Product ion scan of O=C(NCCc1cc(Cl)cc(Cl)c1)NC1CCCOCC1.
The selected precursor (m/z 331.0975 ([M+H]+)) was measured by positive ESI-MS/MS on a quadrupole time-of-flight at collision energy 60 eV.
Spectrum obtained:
30-100%: 79.055 81.071 137.016 138.025 172.993. 5-30%: 66.047 102.047.
